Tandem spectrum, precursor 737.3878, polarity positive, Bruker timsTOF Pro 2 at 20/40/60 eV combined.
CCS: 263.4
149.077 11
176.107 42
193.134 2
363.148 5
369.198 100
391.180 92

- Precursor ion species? [2M+H]+
- Neutral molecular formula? C22H25FN2O2
- Key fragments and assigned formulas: 369.198 C22H26FN2O2+, 176.107 C11H14NO+, 149.077 C10H10F+
- Structure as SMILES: c1(CNC(=O)C2(c3cccc(F)c3)CCC2)cccc(NC(=O)C(C)C)c1
